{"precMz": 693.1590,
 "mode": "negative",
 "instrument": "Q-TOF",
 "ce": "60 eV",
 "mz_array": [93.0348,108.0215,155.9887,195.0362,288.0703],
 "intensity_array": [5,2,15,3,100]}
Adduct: [2M-H]-
Formula: C17H17NO5S
Fragments: 288.0703 C15H14NO3S-, 155.9887 C6H4O3S-, 93.0348 C6H5O-
Smiles: O=C(O)COc1ccc(S(=O)(=O)Nc2ccc3c(c2)CCC3)cc1
